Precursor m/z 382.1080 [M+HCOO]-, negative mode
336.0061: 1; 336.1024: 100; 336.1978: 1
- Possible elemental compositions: C15H19N3O4S (+0.5 ppm), C10H17ClF5N5 (+1.6 ppm), C8H16F5N7S (-3.0 ppm), C16H12FN7O (+3.1 ppm); 38 CHNOPSFCl formulas within 5 ppm
- What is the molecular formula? C15H19N3O4S
- Interpreted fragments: 336.1024 C15H18N3O4S-
- Loss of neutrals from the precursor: CH2O2 (formic acid from the adduct) to 336.1024
- SMILES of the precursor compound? CS(=O)(=O)C1CCCN(C(=O)c2ccc3[nH]c(=O)[nH]c3c2)CC1
- Instrument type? Orbitrap ID-X
- CE: 15% (normalized)
